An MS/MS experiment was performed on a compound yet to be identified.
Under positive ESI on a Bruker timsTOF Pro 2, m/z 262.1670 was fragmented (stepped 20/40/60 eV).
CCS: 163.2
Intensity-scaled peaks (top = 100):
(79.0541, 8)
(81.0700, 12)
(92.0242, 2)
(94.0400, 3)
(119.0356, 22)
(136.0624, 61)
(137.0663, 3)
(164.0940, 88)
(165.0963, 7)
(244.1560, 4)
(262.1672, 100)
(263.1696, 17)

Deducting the [M+H]+ adduct from the precursor gives 262.1670 - 1.0073 = 261.1597 Da.
Exam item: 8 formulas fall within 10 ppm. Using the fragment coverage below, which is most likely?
C10H20FN5O2 -1.5 ppm, 76%
C13H19N5O +2.9 ppm, 88%
C11H24N3O2P -3.4 ppm, 85%
C12H24ClN3O -4.1 ppm, 82%
C12H23NO5 +8.0 ppm, 45%
C13H19N5O was retained as the molecular formula: +2.9 ppm, RDBE 7, best fragment agreement.
Key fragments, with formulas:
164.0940 C7H10N5+, loss of C6H10O
136.0624 C5H6N5+, loss of C8H14O; protonated adenine
119.0356 C5H3N4+, loss of C8H17NO
81.0700 C6H9+, loss of C7H11N5O
79.0541 C6H7+, loss of C7H13N5O
Annotated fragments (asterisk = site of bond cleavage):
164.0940 *Nc1ncnc2c1ncn2CC
136.0624 *Nc1ncnc2c1ncn2*
119.0356 *c1ncnc2c1ncn2*
81.0700 *C1CCC(*)CC1
Formula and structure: C13H19N5O; CCn1cnc2c(NC3CCC(O)CC3)ncnc21
